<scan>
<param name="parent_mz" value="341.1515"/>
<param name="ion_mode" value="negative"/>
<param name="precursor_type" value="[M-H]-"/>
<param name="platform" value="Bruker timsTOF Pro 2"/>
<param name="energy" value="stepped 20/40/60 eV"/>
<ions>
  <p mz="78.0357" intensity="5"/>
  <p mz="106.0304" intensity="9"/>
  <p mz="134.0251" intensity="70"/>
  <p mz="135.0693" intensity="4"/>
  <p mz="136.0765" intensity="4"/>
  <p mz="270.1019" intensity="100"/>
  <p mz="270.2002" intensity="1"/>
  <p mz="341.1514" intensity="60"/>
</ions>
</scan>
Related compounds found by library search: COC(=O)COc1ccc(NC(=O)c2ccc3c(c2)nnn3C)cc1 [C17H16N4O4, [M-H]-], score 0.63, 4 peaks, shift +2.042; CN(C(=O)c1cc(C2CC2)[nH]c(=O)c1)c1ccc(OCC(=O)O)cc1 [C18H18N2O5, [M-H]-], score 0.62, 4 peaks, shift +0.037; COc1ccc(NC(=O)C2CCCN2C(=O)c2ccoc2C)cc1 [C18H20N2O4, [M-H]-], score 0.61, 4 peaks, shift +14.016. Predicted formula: C19H22N2O4. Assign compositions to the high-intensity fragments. 270.1019 C15H14N2O3-, 134.0251 C7H4NO2-, 106.0304 C6H4NO-. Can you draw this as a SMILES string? CCCc1cc(C(=O)Nc2ccc(OC3CCOC3)cc2)cc(=O)[nH]1. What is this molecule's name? 2-oxo-N-[4-(oxolan-3-yloxy)phenyl]-6-propyl-1,2-dihydropyridine-4-carboxamide.
